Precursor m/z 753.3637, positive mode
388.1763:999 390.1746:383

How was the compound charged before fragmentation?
[2M+Na]+
Assigned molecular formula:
C19H28ClN3O2
Which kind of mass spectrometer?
Bruker timsTOF Pro 2
CE:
20 eV
Collision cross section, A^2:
273.7
